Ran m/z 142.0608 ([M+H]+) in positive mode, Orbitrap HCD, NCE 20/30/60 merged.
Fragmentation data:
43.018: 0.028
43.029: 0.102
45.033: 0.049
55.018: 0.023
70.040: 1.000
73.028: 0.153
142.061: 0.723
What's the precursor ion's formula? C5H8N3O2+. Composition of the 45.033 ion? C2H5O+. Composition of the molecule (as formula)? C5H7N3O2. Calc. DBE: 4. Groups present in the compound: carboxylic acid. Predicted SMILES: O=C(O)CCn1cncn1. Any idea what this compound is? 3-(1H-1,2,4-Triazol-1-yl)propanoic acid.
